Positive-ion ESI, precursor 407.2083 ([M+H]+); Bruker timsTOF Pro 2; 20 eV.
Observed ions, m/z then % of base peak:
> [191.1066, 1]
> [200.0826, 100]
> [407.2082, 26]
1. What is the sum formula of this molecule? C23H26N4O3
2. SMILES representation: CCc1c(C(=O)N2CC(Cc3cc(OC)cc(OC)c3)C2)cnn1-c1ccccn1
